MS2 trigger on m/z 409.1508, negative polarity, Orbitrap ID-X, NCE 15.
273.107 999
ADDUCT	[M+Cl]-
NEUTRAL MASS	374.1817
FORMULA	C18H25F3N2O3
SMILES	CC(O)CN1CCN(C(=O)C(C)(O)c2ccccc2C(F)(F)F)CC1C
